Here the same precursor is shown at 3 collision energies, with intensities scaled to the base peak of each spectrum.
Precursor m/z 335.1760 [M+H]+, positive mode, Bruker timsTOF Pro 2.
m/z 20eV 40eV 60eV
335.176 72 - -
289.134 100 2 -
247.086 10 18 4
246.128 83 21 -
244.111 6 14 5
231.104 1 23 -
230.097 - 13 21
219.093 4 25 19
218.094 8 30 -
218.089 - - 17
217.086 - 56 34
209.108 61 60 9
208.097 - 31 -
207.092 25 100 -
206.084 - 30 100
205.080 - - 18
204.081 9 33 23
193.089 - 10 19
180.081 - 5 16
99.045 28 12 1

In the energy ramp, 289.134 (C19H17N2O+) starts as the base peak and 206.084 (C14H10N2+) ends as it.
Fragment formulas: 289.134 C19H17N2O+, 247.086 C16H11N2O+, 219.093 C15H11N2+, 209.108 C14H13N2+, 207.092 C14H11N2+, 206.084 C14H10N2+, 193.089 C14H11N+, 99.045 C5H7O2+. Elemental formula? C21H22N2O2. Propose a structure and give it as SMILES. CCOC1CC(C(=O)Nc2c(-c3ccccc3)[nH]c3ccccc23)C1.
